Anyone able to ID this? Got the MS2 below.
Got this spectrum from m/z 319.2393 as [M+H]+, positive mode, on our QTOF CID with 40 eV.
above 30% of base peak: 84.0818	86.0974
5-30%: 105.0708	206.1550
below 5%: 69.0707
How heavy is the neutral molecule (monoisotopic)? 318.2307. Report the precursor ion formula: C19H31N2O2+. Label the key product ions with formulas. 206.1550 C13H20NO+, 105.0708 C8H9+, 86.0974 C5H12N+, 84.0818 C5H10N+. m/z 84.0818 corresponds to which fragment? C5H10N+. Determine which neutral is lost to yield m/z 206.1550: C6H11NO. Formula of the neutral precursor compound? C19H30N2O2. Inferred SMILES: CC(C)(C)C(N)C(=O)N1CCC(OCCc2ccccc2)CC1.
